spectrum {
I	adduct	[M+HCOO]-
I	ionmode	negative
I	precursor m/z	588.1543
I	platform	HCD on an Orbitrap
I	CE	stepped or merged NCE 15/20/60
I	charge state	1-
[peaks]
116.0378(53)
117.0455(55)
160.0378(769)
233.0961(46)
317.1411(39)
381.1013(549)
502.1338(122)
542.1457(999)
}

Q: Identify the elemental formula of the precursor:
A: C27H25F3N5O5S-
Q: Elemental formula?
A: C26H24F3N5O3S
Q: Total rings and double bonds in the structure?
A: 16
Q: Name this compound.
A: PTUPB
Q: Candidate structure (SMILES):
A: NS(=O)(=O)c1ccc(-n2nc(CCCNC(=O)Nc3ccc(C(F)(F)F)cc3)cc2-c2ccccc2)cc1
